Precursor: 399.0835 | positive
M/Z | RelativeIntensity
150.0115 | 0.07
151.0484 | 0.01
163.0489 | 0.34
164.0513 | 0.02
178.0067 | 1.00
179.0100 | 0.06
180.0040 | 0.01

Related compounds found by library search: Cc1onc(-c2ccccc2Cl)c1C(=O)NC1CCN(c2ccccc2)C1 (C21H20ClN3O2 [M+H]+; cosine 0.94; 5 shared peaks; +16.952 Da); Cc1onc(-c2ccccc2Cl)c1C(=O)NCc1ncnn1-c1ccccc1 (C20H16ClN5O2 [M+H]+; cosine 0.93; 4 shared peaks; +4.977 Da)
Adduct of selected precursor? [M+H]+
Which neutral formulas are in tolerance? C10H14ClF3N10S (-0.5 ppm), C17H14ClF3N4O2 (+1.2 ppm), C11H24ClO11P (+4.4 ppm), C11H15N10O3PS (-6.2 ppm); 228 CHNOPSFCl formulas within 10 ppm
Formula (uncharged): C17H14ClF3N4O2
Assign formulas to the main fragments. 163.0489 C6H6F3N2+
SMILES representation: c1(CNC(=O)c2c(-c3ccccc3Cl)noc2C)nccn1CC(F)(F)F
What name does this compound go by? 3-(2-chlorophenyl)-5-methyl-N-{[1-(2,2,2-trifluoroethyl)-1H-imidazol-2-yl]methyl}-1,2-oxazole-4-carboxamide
Instrument: Bruker timsTOF Pro 2
Energy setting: 40 eV
Collision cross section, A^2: 182.1
